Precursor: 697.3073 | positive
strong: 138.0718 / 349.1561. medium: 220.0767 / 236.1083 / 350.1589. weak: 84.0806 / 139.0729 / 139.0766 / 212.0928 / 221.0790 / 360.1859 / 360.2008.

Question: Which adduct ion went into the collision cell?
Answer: [2M+H]+
Question: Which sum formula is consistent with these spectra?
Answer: C18H21FN2O4
Question: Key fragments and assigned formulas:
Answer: 349.1561 C18H22FN2O4+, 236.1083 C13H15FNO2+, 220.0767 C12H11FNO2+, 138.0718 C8H9FN+
Question: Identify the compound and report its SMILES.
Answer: C1CN(C(=O)C2CC(=O)N(C)C2c2ccc(F)cc2)CCC1C(=O)O
Question: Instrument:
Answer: Bruker timsTOF Pro 2
Question: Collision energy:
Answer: 20/40/60 eV combined
Question: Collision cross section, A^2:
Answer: 259.7
